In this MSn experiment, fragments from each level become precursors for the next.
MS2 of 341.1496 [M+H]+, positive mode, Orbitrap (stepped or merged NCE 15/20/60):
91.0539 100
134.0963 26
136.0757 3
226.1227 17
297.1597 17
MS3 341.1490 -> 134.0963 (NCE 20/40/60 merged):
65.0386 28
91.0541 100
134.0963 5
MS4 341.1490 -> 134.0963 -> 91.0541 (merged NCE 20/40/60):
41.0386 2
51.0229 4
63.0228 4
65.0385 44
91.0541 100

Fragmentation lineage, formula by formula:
C19H21N2O4+ -(C10H9NO4)-> C9H12N+ -(C2H5N)-> C7H7+
Determine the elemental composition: C19H20N2O4
Q: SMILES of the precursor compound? C(C)(NC(=O)OCc1ccccc1)C(=O)NCC(=O)c1ccccc1
